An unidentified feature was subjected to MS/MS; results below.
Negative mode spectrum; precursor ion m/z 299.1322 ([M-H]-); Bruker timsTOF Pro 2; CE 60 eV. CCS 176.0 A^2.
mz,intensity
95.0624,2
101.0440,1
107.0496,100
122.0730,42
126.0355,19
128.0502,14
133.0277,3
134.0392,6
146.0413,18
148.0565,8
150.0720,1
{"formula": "C16H17FN4O", "smiles": "C1CN(C(=O)Nc2cnc(CC)nc2)Cc2cc(F)ccc21"}
